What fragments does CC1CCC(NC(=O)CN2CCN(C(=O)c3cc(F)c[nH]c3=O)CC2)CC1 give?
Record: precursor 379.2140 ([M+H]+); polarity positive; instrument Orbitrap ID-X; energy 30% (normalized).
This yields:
99.092 20 (C5H11N2+);
183.057 12 (C8H8FN2O2+);
209.072 2 (C10H10FN2O2+);
238.099 100 (C11H13FN3O2+);
240.207 7 (C13H26N3O+);
379.214 9 (C19H28FN4O3+)
